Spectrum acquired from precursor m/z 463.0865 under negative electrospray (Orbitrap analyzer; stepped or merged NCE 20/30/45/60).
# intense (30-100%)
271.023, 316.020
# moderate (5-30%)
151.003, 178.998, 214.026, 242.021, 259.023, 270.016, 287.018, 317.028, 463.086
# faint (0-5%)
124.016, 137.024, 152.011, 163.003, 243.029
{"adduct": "[M-H]-", "neutral_mass": "464.0955", "diagnostic_ions": "151.003 = flavonoid A-ring RDA ion (1,3A-)", "formula": "C21H20O12", "class": "Phenylpropanoids and polyketides > Flavonoids > Flavonoid glycosides", "np_class": "Shikimates and Phenylpropanoids / Flavonoids", "groups": "phenol; alcohol; glycoside; benzene ring", "smiles": "CC1OC(Oc2c(-c3cc(O)c(O)c(O)c3)oc3cc(O)cc(O)c3c2=O)C(O)C(O)C1O", "name": "Myricitrin"}
